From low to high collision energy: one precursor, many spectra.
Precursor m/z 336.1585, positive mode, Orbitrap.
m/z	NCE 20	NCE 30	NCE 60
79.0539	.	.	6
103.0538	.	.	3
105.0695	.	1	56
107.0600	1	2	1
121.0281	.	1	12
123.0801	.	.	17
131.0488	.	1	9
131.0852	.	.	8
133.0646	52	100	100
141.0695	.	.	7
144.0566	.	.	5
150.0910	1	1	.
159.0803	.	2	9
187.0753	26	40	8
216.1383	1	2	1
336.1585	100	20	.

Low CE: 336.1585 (C21H22NO3+) most intense. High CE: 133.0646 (C9H9O+) most intense.
PRECURSOR_TYPE: [M+H]+. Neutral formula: C21H21NO3. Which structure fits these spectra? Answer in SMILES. Cc1ccc(C)c(C(=O)N2CCC3(CC(=O)c4ccccc4O3)C2)c1.
